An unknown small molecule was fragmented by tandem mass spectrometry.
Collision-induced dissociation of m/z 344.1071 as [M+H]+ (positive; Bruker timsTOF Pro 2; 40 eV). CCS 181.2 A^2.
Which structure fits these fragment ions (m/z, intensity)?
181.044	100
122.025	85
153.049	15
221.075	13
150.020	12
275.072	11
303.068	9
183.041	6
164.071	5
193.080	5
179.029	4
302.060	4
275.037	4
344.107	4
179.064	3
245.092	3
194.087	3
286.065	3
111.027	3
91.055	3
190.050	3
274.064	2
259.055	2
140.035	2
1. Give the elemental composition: C17H17N3O3S
2. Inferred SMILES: C=CCN(C(=O)c1ccc(C(=O)O)cn1)c1nc2c(s1)CCCC2
